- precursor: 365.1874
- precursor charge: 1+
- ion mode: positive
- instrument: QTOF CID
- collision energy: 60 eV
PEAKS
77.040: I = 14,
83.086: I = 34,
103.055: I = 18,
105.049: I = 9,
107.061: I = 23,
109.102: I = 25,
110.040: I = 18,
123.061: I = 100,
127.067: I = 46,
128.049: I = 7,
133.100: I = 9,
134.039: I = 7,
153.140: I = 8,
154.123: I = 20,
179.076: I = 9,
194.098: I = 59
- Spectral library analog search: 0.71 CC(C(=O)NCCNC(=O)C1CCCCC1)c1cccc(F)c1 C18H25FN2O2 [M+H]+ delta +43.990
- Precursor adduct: [M+H]+
- What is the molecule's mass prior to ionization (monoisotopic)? 364.1798
- Which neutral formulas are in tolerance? C19H25FN2O4 (+0.8 ppm), C17H30FO5P (-3.7 ppm), C12H22F2N8O3 (+5.0 ppm), C16H29FN2O4S (-8.5 ppm); 59 CHNOPSFCl formulas within 10 ppm
- What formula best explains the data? C19H25FN2O4
- Fragment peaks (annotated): 194.098 C11H13FNO+; 154.123 C9H16NO+; 127.067 C6H8FN2+; 109.102 C8H13+; 83.086 C6H11+
- Which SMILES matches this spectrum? CC(=O)Nc1ccc(F)c(NC(=O)C(C)(CC(=O)O)C2CCCCC2)c1
